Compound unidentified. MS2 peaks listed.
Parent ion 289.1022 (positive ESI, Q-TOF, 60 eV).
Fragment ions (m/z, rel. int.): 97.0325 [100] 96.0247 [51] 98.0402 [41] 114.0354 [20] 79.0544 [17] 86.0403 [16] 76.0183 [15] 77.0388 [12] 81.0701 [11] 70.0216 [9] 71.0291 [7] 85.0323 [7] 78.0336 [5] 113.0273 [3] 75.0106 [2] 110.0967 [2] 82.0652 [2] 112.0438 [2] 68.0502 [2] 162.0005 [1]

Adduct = [M+H]+
Formula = C12H17FN2O3S
Smiles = CN(CC1(O)CCCC1)S(=O)(=O)c1cncc(F)c1
